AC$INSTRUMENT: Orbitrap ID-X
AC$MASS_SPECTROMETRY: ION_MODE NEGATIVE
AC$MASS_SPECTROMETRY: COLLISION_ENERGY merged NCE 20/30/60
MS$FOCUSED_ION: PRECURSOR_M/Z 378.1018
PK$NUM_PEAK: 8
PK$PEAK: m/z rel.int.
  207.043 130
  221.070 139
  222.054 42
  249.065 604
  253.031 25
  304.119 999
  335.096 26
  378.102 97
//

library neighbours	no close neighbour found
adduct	[M-H]-
neutral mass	379.1103
formula	C19H17N5O2S
class	Phenylpyridines
smiles	N#Cc1c(N)nc(SCC(N)=O)c(C#N)c1-c1ccc(OCC2CC2)cc1
name	BAY 60-6583
